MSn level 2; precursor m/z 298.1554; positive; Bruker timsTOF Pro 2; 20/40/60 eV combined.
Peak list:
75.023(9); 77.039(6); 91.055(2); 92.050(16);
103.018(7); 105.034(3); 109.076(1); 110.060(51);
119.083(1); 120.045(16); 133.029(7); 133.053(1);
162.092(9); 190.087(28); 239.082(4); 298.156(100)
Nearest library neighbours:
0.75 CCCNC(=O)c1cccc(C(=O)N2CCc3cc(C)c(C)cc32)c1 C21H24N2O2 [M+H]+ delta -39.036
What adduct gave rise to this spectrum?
[M+H]+
MolecularFormula:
C17H19N3O2
Ion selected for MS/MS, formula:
C17H20N3O2+
Main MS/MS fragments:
190.087 C11H12NO2+, 162.092 C10H12NO+, 120.045 C7H6NO+, 92.050 C6H6N+, 75.023 C6H3+
Any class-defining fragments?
105.034 = benzoyl, 77.039 = phenyl
What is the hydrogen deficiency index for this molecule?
10
Identify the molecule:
N1-(2-methylpyridin-4-yl)-N3-propylbenzene-1,3-dicarboxamide
What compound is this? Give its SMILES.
CCCNC(=O)c1cccc(C(=O)Nc2ccnc(C)c2)c1
